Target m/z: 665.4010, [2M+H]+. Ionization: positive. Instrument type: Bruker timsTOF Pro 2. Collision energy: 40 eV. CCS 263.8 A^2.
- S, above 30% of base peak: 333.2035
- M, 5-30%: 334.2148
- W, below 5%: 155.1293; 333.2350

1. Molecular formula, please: C16H24N6O2
2. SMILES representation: CC1Cc2c(C(=O)NCc3nnc(C(C)C)n3C)n[nH]c2C(C)O1
